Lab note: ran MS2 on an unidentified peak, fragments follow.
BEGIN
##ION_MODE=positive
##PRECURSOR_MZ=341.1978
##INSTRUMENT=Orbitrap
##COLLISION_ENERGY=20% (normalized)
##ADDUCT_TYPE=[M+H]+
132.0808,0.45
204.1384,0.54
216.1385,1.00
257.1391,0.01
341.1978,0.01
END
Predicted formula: C19H24N4O2. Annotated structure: CC(C)CC(=O)N1CCc2cc(CNC(=O)c3ccnn3C)ccc21. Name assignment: 1-METHYL-N-{[1-(3-METHYLBUTANOYL)-2,3-DIHYDRO-1H-INDOL-5-YL]METHYL}-1H-PYRAZOLE-5-CARBOXAMIDE.
